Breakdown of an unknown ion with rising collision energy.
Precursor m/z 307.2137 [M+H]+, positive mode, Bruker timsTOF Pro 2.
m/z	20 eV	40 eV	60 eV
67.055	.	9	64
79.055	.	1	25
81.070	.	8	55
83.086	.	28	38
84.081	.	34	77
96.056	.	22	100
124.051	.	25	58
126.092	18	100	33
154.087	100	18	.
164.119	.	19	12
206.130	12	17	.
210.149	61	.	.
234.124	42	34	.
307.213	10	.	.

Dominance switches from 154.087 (C8H12NO2+) to 96.056 (C4H6N3+) across the collision energy range.
- Assign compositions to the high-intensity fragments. 234.124 C12H16N3O2+; 210.149 C12H20NO2+; 206.130 C11H16N3O+; 164.119 C9H14N3+; 154.087 C8H12NO2+; 126.092 C7H12NO+; 124.051 C5H6N3O+; 96.056 C4H6N3+
- Identify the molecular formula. C16H26N4O2
- Proposed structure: Cn1cc(NC(=O)C2(CC(=O)NC(C)(C)C)CCCC2)cn1
